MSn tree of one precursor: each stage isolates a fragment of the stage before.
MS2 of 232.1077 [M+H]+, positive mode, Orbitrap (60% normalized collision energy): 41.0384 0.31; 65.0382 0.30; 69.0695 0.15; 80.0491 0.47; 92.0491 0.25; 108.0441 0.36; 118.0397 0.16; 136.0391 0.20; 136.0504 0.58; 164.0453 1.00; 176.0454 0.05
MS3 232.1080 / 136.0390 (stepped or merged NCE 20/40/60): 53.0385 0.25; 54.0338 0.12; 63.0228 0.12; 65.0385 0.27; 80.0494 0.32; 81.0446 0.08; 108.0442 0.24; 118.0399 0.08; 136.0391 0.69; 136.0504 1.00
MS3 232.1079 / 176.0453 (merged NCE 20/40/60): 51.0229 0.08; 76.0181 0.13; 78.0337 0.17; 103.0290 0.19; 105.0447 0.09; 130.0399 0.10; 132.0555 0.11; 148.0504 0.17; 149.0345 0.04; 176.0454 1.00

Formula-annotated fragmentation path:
C12H14N3O2+, minus C4H8 gives C8H6N3O2+
Suggest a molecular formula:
C12H13N3O2
Structure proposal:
CC(C1CC1)n1ncc2cc(C(=O)O)cnc21
Common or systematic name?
1-(1-cyclopropylethyl)-1H-pyrazolo[3,4-b]pyridine-5-carboxylic acid
